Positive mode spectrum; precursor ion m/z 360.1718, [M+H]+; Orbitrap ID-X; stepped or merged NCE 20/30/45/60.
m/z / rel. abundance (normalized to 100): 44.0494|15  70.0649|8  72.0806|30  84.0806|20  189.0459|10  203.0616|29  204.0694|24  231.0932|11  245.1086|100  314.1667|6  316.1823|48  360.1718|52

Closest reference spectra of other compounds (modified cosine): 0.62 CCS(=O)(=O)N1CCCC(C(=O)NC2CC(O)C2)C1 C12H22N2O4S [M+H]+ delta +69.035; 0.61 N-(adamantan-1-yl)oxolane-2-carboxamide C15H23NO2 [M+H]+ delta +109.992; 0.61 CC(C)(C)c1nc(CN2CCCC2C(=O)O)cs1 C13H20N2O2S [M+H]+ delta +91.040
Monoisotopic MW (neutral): 359.1645
Which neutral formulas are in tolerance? C19H22FN3O3 (0.0 ppm), C11H26FN5O5S (+1.8 ppm), C15H31Cl2NO4 (+4.2 ppm); 33 CHNOPSFCl formulas within 5 ppm
Give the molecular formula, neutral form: C19H22FN3O3
Neutral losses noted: CO2 (carbon dioxide) to 316.1823
Any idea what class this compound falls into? Quinoline carboxylic acids
Proposed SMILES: CCN1CCN(c2cc3c(cc2F)c(=O)c(C(=O)O)cn3C2CC2)CC1
Which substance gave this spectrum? Enrofloxacin
